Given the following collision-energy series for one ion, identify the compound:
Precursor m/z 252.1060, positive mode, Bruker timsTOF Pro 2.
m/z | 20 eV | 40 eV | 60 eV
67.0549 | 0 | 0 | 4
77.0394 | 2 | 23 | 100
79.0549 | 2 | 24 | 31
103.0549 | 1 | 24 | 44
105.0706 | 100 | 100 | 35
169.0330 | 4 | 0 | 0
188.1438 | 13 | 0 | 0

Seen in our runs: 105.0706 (C8H9+) tops the low-energy scan, 77.0394 (C6H5+) tops the high-energy scan.
Q: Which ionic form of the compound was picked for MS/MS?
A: [M+H-H2O]+
Q: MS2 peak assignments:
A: 105.0706 C8H9+; 103.0549 C8H7+; 79.0549 C6H7+; 77.0394 C6H5+
Q: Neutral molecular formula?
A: C13H19NO3S
Q: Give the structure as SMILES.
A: O=S(=O)(CCc1ccccc1)NC1CCCC1O
Q: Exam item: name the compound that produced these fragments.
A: N-(2-hydroxycyclopentyl)-2-phenylethane-1-sulfonamide
